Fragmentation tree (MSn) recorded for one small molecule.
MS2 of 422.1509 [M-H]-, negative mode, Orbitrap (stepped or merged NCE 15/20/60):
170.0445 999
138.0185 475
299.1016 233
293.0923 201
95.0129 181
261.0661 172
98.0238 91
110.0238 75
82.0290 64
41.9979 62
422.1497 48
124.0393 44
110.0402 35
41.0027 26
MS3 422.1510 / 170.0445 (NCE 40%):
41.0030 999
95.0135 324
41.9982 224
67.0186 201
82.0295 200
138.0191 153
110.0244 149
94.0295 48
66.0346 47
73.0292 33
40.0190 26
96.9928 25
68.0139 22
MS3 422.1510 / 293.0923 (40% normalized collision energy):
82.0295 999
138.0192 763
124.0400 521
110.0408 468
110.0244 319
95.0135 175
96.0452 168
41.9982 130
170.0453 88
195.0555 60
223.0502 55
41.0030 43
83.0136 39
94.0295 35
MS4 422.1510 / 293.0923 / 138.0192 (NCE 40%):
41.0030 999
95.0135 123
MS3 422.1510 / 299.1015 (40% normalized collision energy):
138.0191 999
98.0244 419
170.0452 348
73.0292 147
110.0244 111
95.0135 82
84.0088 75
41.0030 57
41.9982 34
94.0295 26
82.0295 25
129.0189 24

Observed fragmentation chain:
C23H21FN3O4-, minus C6H8FNO gives C17H13N2O3-
C23H21FN3O4-, minus C7H6FN gives C16H15N2O4-
FORMULA: C23H22FN3O4
CLASS: Hybrid peptides
SMILES: COC(=O)C(Cc1c[nH]c2ccccc12)NC(=O)C1CC(=O)N(c2ccccc2F)C1
NAME: EiM08-09419
